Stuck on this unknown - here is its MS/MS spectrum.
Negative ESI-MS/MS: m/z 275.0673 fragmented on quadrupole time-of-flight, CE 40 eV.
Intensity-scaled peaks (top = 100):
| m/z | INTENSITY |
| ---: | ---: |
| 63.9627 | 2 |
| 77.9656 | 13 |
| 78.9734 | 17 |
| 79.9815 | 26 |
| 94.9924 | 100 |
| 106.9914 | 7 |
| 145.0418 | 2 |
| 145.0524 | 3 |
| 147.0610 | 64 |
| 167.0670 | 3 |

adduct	[M-H]-
formula	C11H14F2N2O2S
smiles	NS(=O)(=O)N1CCCC(c2cc(F)ccc2F)C1
name	3-(2,5-difluorophenyl)piperidine-1-sulfonamide
